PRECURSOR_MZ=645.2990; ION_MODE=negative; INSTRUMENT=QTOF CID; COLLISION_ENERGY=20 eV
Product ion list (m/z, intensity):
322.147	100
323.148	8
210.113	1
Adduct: [2M-H]-
Neutral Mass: 323.1533
Formula: C17H22FNO4
Name: 5-[4-(4-fluorophenoxy)piperidin-1-yl]-3-methyl-5-oxopentanoic acid
Smiles: CC(CC(=O)O)CC(=O)N1CCC(Oc2ccc(F)cc2)CC1
